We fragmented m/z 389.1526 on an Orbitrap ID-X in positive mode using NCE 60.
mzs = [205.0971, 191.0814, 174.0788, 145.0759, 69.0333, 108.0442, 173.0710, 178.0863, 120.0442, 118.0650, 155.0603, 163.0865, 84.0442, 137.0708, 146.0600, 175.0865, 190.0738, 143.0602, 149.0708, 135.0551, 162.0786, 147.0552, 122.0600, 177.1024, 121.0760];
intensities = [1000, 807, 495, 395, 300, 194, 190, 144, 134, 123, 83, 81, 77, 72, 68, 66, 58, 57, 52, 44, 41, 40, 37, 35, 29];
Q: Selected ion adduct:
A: [M+H]+
Q: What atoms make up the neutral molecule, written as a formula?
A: C20H24N2O4S
Q: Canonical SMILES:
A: COc1ccc(NS(=O)(=O)c2c(C)cc(C)cc2C)cc1N1CCCC1=O
